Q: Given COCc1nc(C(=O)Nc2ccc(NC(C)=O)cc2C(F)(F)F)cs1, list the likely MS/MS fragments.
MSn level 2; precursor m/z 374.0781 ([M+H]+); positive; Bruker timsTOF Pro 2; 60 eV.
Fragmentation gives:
mz,intensity,formula
280.0354,53,C12H8F2N3OS+
247.0555,120,
240.0166,180,
234.0480,77,
220.0097,74,
219.0605,176,
212.0240,52,
192.0157,70,
181.0575,142,C9H7F2N2+
160.0384,128,C9H6NO2+
156.0500,51,
156.0118,999,C6H6NO2S+
140.0315,47,
124.9931,62,C5H3NOS+
98.0061,205,C4H4NS+
96.9983,141,C4H3NS+
CCS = 185.3
